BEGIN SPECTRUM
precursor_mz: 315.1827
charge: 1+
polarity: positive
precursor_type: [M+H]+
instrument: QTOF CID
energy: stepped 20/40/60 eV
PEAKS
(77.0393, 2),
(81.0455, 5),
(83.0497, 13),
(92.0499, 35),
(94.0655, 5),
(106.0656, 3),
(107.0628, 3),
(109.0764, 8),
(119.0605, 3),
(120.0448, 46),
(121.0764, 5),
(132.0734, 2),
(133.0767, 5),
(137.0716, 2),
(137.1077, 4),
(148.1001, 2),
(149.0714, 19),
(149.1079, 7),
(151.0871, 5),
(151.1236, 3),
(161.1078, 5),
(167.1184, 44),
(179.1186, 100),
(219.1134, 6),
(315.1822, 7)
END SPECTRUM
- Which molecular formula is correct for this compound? C17H22N4O2
- Can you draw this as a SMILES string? CCn1cc(C2OCCC2CNC(=O)c2cccnc2C)cn1
